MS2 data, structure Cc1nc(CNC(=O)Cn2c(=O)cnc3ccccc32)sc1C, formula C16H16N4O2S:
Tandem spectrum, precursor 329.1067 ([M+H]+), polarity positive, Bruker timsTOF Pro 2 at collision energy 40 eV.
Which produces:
(104.0502,2), (126.0377,25), (131.0610,100), (159.0561,25), (187.0507,6)
